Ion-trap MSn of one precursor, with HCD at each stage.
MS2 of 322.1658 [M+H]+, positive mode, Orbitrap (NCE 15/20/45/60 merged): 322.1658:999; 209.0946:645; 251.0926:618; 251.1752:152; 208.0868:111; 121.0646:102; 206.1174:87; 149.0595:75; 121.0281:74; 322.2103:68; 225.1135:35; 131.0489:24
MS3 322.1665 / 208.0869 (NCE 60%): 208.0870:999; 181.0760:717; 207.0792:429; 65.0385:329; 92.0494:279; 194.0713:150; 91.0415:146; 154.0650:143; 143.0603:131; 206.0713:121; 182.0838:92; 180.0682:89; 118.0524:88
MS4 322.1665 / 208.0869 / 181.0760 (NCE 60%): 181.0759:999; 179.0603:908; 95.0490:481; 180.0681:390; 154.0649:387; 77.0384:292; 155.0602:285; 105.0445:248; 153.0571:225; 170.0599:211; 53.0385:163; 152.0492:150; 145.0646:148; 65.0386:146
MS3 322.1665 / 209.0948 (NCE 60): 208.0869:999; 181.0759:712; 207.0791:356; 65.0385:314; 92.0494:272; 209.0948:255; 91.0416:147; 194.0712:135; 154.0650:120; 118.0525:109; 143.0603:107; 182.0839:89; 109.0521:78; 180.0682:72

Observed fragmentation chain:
C18H20N5O+, minus C5H10N2O gives C13H10N3+, minus CHN gives C12H9N2+
C18H20N5O+, minus C5H9N2O gives C13H11N3+
Question: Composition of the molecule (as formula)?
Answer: C18H19N5O
Question: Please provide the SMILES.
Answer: O=C(NCc1ccc(-n2cnc3ccccc32)nc1)NC1CCC1
